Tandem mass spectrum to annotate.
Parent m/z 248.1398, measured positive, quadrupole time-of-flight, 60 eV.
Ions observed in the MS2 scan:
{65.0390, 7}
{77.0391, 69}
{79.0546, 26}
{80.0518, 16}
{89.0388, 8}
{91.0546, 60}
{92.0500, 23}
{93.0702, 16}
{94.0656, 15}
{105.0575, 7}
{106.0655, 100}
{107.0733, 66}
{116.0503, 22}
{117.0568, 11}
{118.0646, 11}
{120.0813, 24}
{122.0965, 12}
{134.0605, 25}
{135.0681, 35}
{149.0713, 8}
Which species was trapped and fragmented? [M+H]+
Mass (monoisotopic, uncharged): 247.1321
Parent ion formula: C13H18N3O2+
Q: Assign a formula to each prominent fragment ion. 135.0681 C8H9NO+, 134.0605 C8H8NO+, 120.0813 C8H10N+, 116.0503 C8H6N+, 107.0733 C7H9N+, 106.0655 C7H8N+, 92.0500 C6H6N+, 91.0546 C7H7+
Which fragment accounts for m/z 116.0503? C8H6N+
Neutral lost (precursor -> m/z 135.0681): C5H9N2O
From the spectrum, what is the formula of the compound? C13H17N3O2
Equivalents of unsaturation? 7
Functional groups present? methoxy, urea, pyridine, alkyne
Predicted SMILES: C#CCNC(=O)NCc1c(C)cc(C)nc1OC
Name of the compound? 1-[(2-methoxy-4,6-dimethylpyridin-3-yl)methyl]-3-(prop-2-yn-1-yl)urea
